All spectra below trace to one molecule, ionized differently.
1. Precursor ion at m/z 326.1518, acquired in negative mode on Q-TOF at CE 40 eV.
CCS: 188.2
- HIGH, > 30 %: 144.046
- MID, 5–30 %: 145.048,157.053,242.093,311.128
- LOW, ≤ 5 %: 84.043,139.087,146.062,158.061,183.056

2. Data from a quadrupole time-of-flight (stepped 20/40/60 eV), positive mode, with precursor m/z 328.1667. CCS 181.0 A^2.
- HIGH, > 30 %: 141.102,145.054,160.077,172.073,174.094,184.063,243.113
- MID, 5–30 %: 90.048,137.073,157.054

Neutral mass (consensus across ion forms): 327.1591 from 326.1518 as [M-H]-; 327.1594 from 328.1667 as [M+H]+
{"formula": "C18H21N3O3", "fragments": "from the [M+H]+ precursor, 243.113 C14H15N2O2+; 184.063 C11H8N2O+; 160.077 C10H10NO+; 145.054 C9H7NO+; 141.102 C7H13N2O+", "smiles": "COc1ccc2[nH]cc(CC(=O)N3CCN(C(=O)C4CC4)C3)c2c1"}
